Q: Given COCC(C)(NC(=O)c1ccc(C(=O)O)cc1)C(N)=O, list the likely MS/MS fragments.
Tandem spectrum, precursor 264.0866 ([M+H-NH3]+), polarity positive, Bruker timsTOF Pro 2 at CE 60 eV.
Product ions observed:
strong (>30%): 121.028 93.034 75.025 65.039
medium (5-30%): 150.029 80.050
weak (<5%): 91.053
Collision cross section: 166.0
